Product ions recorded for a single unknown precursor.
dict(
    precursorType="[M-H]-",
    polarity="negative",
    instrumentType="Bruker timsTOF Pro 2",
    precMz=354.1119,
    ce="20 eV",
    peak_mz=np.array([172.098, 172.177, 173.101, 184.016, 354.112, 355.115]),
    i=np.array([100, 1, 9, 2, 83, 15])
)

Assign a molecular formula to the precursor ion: C17H21ClNO5-. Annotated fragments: 172.098 C8H14NO3-. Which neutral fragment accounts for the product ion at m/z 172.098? C9H7ClO2. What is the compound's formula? C17H22ClNO5. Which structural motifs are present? carboxylic acid, amide, methoxy, benzene ring, aryl chloride. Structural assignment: COc1ccc(Cl)cc1CC(=O)NCC(C(=O)O)C1CCOCC1.
